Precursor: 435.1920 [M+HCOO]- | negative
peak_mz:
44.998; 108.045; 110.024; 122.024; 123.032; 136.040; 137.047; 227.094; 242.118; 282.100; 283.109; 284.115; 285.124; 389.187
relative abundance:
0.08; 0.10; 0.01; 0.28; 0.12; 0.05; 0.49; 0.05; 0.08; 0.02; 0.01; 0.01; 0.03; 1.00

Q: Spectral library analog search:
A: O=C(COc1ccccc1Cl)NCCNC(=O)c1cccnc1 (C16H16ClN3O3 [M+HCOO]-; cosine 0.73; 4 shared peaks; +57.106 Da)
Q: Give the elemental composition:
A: C24H26N2O3
Q: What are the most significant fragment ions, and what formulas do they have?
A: 137.047 C7H7NO2-, 123.032 C6H5NO2-, 122.024 C6H4NO2-
Q: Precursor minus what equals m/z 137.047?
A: C18H20NO3
Q: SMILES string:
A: Cc1ccc(COc2cn(CC(=O)NCCc3ccccc3)c(C)cc2=O)cc1
Q: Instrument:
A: Orbitrap ID-X
Q: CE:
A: merged NCE 15/20/60
